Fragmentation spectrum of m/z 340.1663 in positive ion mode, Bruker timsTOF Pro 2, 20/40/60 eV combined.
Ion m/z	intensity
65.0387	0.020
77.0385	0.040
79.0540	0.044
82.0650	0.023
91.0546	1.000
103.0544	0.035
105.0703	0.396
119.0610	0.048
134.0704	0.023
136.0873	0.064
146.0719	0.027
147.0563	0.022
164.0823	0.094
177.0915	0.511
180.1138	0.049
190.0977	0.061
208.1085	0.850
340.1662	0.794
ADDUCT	[M+H]+
NEUTRAL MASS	339.1583
FORMULA	C19H21N3O3
FRAGMENTS	208.1085 C10H14N3O2+; 164.0823 C8H10N3O+; 136.0873 C7H10N3+; 105.0703 C8H9+; 91.0546 C7H7+
DIAGNOSTIC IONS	91.0546 = benzyl/tropylium, 77.0385 = phenyl
GROUPS	amide, alcohol, benzene ring, furan, pyrazole
SMILES	Cc1occc1-c1cc(NC(=O)CCc2ccccc2)n(CCO)n1
